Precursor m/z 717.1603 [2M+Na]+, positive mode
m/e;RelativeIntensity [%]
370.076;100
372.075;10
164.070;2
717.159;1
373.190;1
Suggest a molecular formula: C14H21NO5S2. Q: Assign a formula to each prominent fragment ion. 370.076 C14H21NNaO5S2+. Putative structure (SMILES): COC(=O)C1(COC)CCCCN1S(=O)(=O)c1cc(C)cs1. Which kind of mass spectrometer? Bruker timsTOF Pro 2. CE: stepped 20/40/60 eV. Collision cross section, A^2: 248.5.
